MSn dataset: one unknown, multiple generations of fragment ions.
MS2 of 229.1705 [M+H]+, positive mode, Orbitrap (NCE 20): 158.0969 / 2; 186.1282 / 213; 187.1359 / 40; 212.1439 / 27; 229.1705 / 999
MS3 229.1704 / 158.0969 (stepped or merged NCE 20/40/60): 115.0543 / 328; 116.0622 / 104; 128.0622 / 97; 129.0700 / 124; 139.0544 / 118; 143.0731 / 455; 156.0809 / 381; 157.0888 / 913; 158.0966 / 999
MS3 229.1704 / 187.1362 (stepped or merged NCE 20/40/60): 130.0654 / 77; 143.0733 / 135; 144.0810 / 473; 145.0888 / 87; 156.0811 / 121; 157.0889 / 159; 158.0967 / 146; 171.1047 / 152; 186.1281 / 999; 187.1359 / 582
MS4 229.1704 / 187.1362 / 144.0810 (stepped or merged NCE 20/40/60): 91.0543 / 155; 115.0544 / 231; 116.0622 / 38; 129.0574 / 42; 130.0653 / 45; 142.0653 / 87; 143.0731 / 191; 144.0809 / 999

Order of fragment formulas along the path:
C15H21N2+, minus C4H9N gives C11H12N+
C15H21N2+, minus C2H4N gives C13H17N+, minus C3H7 gives C10H10N+
Q: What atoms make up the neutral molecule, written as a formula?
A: C15H20N2
Q: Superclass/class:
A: Organoheterocyclic compounds > Benzodiazepines > 1,4-benzodiazepines
Q: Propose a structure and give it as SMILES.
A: c1cc2c3c(c1)C1CCCC1CN3CCNC2
Q: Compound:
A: Vabicaserin
